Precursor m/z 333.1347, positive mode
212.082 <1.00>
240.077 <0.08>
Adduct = [M+H]+
Formula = C19H16N4O2
Fragments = 240.077 C13H10N3O2+, 212.082 C12H10N3O+
Name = 2-{8-METHYL-3-OXO-2H,3H,5H-PYRAZOLO[4,3-C]QUINOLIN-2-YL}-N-PHENYLACETAMIDE
Smiles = Cc1ccc2ncc3c(=O)n(CC(=O)Nc4ccccc4)[nH]c3c2c1
Instrument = Orbitrap ID-X
Collision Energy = NCE 30%
